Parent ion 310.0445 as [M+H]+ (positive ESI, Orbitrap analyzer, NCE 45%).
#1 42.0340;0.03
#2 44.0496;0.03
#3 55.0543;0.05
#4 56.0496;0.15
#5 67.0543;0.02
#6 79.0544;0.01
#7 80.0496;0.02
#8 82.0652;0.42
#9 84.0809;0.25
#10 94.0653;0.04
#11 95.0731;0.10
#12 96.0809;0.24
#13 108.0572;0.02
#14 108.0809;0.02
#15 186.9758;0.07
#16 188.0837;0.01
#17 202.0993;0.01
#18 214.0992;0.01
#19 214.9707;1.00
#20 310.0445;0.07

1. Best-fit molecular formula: C14H16BrNO2
2. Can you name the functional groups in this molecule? methoxy, secondary amine, benzene ring, piperidine, furan, aryl bromide
3. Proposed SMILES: COc1cc(Br)c2oc(C3CCNCC3)cc2c1
4. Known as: Brofaromine
